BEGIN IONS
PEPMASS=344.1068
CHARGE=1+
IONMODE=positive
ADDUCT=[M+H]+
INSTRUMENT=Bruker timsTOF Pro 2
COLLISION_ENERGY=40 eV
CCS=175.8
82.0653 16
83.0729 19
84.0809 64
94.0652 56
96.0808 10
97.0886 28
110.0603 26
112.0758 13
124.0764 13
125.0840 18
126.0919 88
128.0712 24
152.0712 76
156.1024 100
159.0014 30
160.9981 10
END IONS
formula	C16H19ClFNO4
fragments	156.1024 C8H14NO2+, 126.0919 C7H12NO+, 84.0809 C5H10N+
smiles	C1CC(C(=O)OCC)CN(C(=O)COc2ccc(F)cc2Cl)C1
